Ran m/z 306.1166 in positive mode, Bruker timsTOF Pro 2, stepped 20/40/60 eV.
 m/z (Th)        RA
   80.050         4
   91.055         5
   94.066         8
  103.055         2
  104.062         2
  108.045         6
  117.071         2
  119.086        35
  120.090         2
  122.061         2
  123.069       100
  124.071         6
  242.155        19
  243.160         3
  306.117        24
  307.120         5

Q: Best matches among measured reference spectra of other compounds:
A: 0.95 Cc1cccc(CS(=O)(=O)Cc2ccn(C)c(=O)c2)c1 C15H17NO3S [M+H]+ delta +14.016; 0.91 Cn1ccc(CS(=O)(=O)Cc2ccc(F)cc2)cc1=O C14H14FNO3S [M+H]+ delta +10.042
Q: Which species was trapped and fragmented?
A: [M+H]+
Q: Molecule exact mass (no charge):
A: 305.1086
Q: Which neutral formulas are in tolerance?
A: C11H22F3NOS2 (-0.5 ppm), C7H21FN5O3PS (+2.1 ppm), C16H19NO3S (+2.5 ppm), C14H21F2NS2 (+3.2 ppm), C11H23ClF2NO2P (-9.8 ppm); 38 CHNOPSFCl formulas within 10 ppm
Q: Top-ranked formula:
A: C16H19NO3S
Q: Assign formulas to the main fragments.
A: 123.069 C7H9NO+, 119.086 C9H11+, 108.045 C6H6NO+, 94.066 C6H8N+, 91.055 C7H7+, 80.050 C5H6N+
Q: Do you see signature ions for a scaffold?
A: 91.055 = benzyl/tropylium
Q: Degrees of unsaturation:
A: 8
Q: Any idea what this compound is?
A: 4-{[(2,5-dimethylphenyl)methanesulfonyl]methyl}-1-methyl-1,2-dihydropyridin-2-one
Q: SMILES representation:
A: Cc1ccc(C)c(CS(=O)(=O)Cc2ccn(C)c(=O)c2)c1
